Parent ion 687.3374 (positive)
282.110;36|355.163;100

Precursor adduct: [2M+Na]+. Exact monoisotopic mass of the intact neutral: 332.1736. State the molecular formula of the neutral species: C18H24N2O4. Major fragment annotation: 355.163 C18H24N2NaO4+, 282.110 C15H17NNaO3+. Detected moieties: amide; alcohol; benzene ring; piperidine. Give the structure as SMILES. CNC(=O)CC1(O)CCCN(C(=O)c2ccccc2OC2CC2)C1. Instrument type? Bruker timsTOF Pro 2. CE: 60 eV. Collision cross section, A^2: 249.1.
